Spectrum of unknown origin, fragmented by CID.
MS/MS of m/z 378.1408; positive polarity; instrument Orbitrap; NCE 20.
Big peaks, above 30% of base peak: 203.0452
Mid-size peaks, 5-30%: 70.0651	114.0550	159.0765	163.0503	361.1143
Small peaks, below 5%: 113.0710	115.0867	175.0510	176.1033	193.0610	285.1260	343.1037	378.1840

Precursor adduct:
[M+H]+
Neutral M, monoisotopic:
377.1335
Give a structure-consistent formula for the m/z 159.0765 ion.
C6H11N2O3+
Which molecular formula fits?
C16H19N5O6
Which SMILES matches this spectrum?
NC(=O)NCCCC(NC(=O)Cn1c(=O)[nH]c2ccccc2c1=O)C(=O)O
